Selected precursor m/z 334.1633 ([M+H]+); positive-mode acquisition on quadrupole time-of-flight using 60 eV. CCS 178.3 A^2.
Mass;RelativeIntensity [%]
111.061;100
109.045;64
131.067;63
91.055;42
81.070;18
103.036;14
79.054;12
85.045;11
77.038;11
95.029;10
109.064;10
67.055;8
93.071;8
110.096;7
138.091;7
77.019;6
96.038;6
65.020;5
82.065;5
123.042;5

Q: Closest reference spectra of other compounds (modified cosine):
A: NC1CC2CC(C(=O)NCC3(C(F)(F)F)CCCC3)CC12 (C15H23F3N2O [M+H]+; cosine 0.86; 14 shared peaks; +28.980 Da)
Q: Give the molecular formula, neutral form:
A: C16H22F3NO3
Q: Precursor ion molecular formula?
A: C16H23F3NO3+
Q: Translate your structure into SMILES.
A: C1CCC(C(=O)N2CCC3(CC2)CC3C(=O)O)CC1C(F)(F)F
Q: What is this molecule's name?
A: 6-[3-(trifluoromethyl)cyclohexanecarbonyl]-6-azaspiro[2.5]octane-1-carboxylic acid
